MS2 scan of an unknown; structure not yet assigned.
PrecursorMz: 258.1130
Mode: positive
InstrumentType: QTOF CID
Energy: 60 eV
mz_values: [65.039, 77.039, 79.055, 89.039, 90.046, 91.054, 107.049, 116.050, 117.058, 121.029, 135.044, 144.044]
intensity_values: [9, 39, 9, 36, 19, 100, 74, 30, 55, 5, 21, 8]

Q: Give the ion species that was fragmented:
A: [M+H]+
Q: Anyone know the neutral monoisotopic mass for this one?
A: 257.1052
Q: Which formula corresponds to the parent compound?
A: C15H15NO3
Q: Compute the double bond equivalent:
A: 9
Q: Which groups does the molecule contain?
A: ester; benzene ring
Q: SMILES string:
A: CC1(OC(=O)c2ccc(-c3cnco3)cc2)CCC1
Q: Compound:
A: 1-methylcyclobutyl 4-(1,3-oxazol-5-yl)benzoate
